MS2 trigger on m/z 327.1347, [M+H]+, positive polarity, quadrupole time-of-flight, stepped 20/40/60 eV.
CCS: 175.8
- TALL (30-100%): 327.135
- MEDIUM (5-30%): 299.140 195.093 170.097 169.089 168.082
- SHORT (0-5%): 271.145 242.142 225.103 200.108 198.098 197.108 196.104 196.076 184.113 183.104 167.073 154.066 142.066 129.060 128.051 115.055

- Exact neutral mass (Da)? 326.1267
- Assign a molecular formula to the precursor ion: C18H19N2O4+
- MS2 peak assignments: 299.140 C17H19N2O3+, 170.097 C12H12N+, 169.089 C12H11N+
- What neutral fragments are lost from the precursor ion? CO (carbon monoxide) to 299.140
- Empirical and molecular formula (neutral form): C18H18N2O4
- What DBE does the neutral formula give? 11
- Identify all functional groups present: carboxylic acid, amide, benzene ring, pyridine, morpholine
- Structure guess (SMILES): O=C(O)C1CN(C(=O)c2cc(C3CC3)nc3ccccc23)CCO1
